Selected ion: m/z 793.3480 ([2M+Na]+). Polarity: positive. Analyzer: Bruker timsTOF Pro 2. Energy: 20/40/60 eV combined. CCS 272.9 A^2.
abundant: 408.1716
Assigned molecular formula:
C21H24FN3O3
Unsaturation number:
11
